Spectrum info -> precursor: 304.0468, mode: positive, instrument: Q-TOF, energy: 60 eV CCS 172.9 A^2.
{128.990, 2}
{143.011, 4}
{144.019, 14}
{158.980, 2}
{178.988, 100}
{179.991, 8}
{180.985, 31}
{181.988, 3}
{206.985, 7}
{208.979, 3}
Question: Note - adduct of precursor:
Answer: [M+H]+
Question: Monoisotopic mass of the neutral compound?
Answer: 303.0386
Question: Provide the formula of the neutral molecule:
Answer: C12H9ClF3N3O
Question: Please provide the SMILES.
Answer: Cn1cc(NC(=O)c2cc(Cl)cc(C(F)(F)F)c2)cn1
